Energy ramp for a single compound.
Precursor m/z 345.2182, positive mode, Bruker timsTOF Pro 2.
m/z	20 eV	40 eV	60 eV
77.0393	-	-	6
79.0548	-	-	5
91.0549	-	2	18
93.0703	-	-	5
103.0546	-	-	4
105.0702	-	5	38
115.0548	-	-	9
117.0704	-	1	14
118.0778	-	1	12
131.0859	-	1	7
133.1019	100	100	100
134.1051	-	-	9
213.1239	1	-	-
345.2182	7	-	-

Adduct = [M+H]+
Formula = C20H28N2O3
Smiles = Cc1cc(C)c(CNC(CO)CNC(=O)c2cc(C)oc2C)c(C)c1
